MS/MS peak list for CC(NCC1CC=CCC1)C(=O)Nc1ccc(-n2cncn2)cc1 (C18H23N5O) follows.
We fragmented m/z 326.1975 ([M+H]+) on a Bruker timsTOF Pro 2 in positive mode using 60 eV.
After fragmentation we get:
67.0560 0.11 <C5H7+> | 77.0398 0.12 <C6H5+> | 79.0553 0.05 <C6H7+> | 80.0624 0.06 <C6H8+> | 84.0820 0.02 <C5H10N+> | 91.0553 0.16 <C7H7+> | 93.0712 0.39 <C7H9+> | 95.0866 1.00 <C7H11+> | 107.0608 0.03 <C6H7N2+> | 117.0450 0.02 | 134.0725 0.08 | 138.1281 0.10 <C9H16N+> | 144.0568 0.04 <C8H6N3+> | 160.0874 0.02 | 161.0832 0.05 <C8H9N4+>
CCS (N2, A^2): 192.7
